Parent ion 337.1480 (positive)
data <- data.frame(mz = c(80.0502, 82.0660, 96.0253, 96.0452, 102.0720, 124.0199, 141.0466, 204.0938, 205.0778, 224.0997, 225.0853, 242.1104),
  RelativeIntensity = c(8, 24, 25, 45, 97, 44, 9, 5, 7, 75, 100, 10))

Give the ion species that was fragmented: [M+H]+. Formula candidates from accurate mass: C10H24Cl2F2N6 (-0.1 ppm), C16H18F2N4O2 (+2.8 ppm), C8H23ClF2N8S (-4.7 ppm), C18H25ClN2S (-5.9 ppm), C9H23F3N6S2 (+8.8 ppm); 53 CHNOPSFCl formulas within 10 ppm. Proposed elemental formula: C16H18F2N4O2. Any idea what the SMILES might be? Cc1oncc1CN1CC(F)CC1CNC(=O)c1ccc(F)cn1. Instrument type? Bruker timsTOF Pro 2. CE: 40 eV. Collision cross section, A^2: 175.0.
